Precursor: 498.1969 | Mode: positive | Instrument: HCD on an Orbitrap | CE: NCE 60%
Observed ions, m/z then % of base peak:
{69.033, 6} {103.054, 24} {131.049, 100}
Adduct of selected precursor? [M+NH4]+. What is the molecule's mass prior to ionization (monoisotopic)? 480.1632. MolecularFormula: C23H28O11. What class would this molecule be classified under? Fatty Acyls / Fatty acyl glycosides. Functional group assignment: ester, alcohol, methoxy, glycoside, benzene ring. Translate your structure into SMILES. COC(=O)C1=CC(O)C(O)C(OC2OC(CO)C(O)C(O)C2OC(=O)C=Cc2ccccc2)C1.
